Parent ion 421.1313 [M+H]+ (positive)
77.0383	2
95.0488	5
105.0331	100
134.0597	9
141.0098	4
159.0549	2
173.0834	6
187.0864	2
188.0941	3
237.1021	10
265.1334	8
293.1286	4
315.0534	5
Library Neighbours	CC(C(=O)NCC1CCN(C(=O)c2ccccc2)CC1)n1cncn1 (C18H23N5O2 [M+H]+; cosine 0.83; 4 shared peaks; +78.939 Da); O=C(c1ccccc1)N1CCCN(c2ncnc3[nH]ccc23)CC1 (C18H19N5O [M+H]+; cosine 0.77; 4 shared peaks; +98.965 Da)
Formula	C24H21ClN2O3
Groups	amide, benzene ring, aryl chloride
Smiles	O=C(c1ccccc1)N1CCCc2ccc(NC(=O)COc3ccc(Cl)cc3)cc21
Instrument	Orbitrap ID-X
Collision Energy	NCE 45%
